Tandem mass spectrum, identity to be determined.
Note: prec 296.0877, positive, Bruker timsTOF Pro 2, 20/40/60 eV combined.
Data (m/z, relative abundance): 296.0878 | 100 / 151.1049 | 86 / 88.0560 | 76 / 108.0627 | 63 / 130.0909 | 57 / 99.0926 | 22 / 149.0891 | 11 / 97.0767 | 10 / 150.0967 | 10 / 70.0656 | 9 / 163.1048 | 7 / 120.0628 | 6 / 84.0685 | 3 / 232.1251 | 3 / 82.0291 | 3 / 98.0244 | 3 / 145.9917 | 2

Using [M+H]+, the arithmetic 296.0877 - 1.0073 gives 295.0804 Da for M.
There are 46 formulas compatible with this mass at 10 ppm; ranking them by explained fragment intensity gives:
C10H15F2N3O3S +0.7 ppm, 100%
C10H12F3N3O4 +8.2 ppm, 99%
C10H13ClF3N5 -2.5 ppm, 98%
C8H12F3N7S -7.7 ppm, 98%
Best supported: C10H15F2N3O3S, mass error +0.7 ppm, RDBE 4.
Diagnostic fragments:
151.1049 C6H13F2N2+, loss of C4H3NO3S
149.0891 C6H11F2N2+, loss of C4H5NO3S
130.0909 C6H11FN2+, loss of C4H5FNO3S
120.0628 C5H8F2N+, loss of C5H8N2O3S
108.0627 C4H8F2N+, loss of C6H8N2O3S
99.0926 C5H11N2+, loss of C5H5F2NO3S
97.0767 C5H9N2+, loss of C5H7F2NO3S
88.0560 C4H7FN+, loss of C6H9FN2O3S
70.0656 C4H8N+, loss of C6H8F2N2O3S
Observed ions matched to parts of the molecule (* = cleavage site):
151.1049 *N1CCN(CC(F)F)CC1
149.0891 *N1CCN(CC(F)F)CC1
99.0926 *CN1CCN(*)CC1
97.0767 *CN1CCN(*)CC1
Thus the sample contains 1-(2,2-difluoroethyl)-4-[(1,2-oxazol-3-yl)methanesulfonyl]piperazine (C10H15F2N3O3S), drawn as O=S(=O)(Cc1ccon1)N1CCN(CC(F)F)CC1.
